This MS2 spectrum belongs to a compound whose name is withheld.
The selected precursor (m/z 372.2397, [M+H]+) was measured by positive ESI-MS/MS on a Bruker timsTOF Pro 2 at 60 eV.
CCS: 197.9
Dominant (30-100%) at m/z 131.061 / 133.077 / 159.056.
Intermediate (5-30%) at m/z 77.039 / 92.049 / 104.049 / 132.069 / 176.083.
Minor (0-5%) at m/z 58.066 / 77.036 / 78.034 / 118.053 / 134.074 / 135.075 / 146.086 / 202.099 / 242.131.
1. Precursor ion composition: C20H30N5O2+
2. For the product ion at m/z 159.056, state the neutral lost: C11H23N3O
3. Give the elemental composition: C20H29N5O2
4. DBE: 9
5. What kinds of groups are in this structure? amide, tertiary amine, pyridine, imidazole
6. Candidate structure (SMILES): Cc1ccn2c(C(=O)NC3CCC(CNC(=O)CCN(C)C)C3)cnc2c1
